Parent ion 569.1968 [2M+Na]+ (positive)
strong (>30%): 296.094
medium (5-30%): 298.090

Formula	C12H19NO4S
Instrument	Bruker timsTOF Pro 2
Collision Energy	40 eV
Ccs	241.8
